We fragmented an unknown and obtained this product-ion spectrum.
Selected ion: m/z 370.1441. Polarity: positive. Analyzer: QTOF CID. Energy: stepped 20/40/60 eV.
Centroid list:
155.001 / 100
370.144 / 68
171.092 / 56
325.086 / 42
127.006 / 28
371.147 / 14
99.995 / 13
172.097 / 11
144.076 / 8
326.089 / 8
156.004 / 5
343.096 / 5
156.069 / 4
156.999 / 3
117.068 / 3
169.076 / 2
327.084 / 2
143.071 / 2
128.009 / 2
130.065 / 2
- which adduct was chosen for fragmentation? [M+H]+
- What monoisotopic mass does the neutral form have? 369.1356
- Precursor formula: C19H21ClN5O+
- Key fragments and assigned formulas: 325.086 C17H14ClN4O+, 171.092 C11H11N2+, 156.069 C10H8N2+, 155.001 C6H4ClN2O+, 127.006 C5H4ClN2+
- m/z 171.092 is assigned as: C11H11N2+
- What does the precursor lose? C2H7N (dimethylamine or ethylamine) to 325.086
- Suggest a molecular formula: C19H20ClN5O
- double_bond_equivalents: 12
- Functional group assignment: amide; aniline nitrogen; benzene ring; pyridine; imidazole; aryl chloride
- Name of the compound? 5-chloro-6-({1-[3-(1H-imidazol-1-yl)phenyl]ethyl}amino)-N,N-dimethylpyridine-3-carboxamide
- 2D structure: CN(C)C(=O)c1cnc(NC(C)c2cccc(-n3ccnc3)c2)c(Cl)c1
